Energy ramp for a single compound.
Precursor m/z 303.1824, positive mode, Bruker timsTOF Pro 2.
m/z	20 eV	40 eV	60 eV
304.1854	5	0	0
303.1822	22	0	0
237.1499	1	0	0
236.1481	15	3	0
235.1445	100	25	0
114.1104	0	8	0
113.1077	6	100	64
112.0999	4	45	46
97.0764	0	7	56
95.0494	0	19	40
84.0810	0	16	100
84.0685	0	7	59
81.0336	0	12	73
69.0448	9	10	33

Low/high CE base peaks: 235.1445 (C13H19N2O2+) / 84.0810 (C5H10N+).
1. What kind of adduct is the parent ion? [M+H]+
2. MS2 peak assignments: 235.1445 C13H19N2O2+; 113.1077 C6H13N2+; 112.0999 C6H12N2+; 97.0764 C5H9N2+; 95.0494 C6H7O+; 84.0810 C5H10N+; 84.0685 C4H8N2+; 81.0336 C5H5O+
3. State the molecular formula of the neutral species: C16H22N4O2
4. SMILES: CCN1CCN(C(=O)CCc2ccoc2)CC1c1ncc[nH]1
